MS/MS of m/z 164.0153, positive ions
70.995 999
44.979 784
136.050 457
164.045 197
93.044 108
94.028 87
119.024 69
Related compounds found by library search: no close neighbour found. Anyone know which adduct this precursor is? [M+H]+. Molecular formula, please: C5H3F2NO3. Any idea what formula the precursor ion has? C5H4F2NO3+. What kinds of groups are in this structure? carboxylic acid. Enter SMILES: O=C(O)c1ocnc1C(F)F. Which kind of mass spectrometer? Orbitrap ID-X. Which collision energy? NCE 45.
